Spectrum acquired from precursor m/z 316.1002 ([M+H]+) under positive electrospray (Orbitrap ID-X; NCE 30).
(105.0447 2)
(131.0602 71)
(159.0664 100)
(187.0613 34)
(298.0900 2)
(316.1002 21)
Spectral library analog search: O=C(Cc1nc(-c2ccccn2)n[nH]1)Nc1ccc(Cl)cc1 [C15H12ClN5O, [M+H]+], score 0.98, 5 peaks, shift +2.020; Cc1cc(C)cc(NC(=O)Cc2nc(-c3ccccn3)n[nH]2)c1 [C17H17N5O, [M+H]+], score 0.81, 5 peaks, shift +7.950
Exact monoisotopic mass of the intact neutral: 315.0932
Formula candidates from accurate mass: C15H11F2N5O (-0.8 ppm), C12H18ClN5OS (+2.7 ppm), C18H10FN5 (+2.9 ppm), C12H20F3NOS2 (-2.9 ppm), C14H18FNO4S (-3.6 ppm); 25 CHNOPSFCl formulas within 5 ppm
Which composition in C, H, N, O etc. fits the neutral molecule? C15H11F2N5O
Inferred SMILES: O=C(Cc1nc(-c2ccccn2)n[nH]1)Nc1cc(F)ccc1F
What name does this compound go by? N-(2,5-DIFLUOROPHENYL)-2-[3-(PYRIDIN-2-YL)-1H-1,2,4-TRIAZOL-5-YL]ACETAMIDE
